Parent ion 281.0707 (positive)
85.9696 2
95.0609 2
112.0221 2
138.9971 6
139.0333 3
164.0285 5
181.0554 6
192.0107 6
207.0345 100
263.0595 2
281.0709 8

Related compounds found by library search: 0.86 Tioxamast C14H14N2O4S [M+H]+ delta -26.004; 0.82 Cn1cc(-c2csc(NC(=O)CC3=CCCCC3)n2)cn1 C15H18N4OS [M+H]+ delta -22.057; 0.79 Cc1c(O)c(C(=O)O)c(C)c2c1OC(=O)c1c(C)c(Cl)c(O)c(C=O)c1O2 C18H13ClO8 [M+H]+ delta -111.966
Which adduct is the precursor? [M+H]+
Top-ranked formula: C11H12N4O3S
Precursor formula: C11H13N4O3S+
Compute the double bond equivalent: 8
Key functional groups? carboxylic acid, amide, pyrazole, thiazole
Best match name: 2-methyl-2-{[4-(1-methyl-1H-pyrazol-4-yl)-1,3-thiazol-2-yl]carbamoyl}acetic acid
Structure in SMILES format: c1(-c2csc(NC(=O)C(C)C(=O)O)n2)cnn(C)c1
MS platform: Bruker timsTOF Pro 2
Energy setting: stepped 20/40/60 eV
Collision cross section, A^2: 162.8
